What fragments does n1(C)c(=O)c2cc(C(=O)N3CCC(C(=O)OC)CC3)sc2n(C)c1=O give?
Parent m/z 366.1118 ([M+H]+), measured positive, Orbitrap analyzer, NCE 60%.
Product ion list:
strong (>30%): 138.0009 165.9958 223.0173
medium (5-30%): 66.0338 110.0059 184.0064
